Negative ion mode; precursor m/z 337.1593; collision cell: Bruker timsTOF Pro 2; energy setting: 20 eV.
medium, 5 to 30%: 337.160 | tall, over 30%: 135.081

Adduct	[M-H]-
Formula	C17H26N2O3S
Smiles	CC(C)c1ccc(OCCNS(=O)(=O)N2CC3CCC2C3)cc1
Name	N-{2-[4-(propan-2-yl)phenoxy]ethyl}-2-azabicyclo[2.2.1]heptane-2-sulfonamide
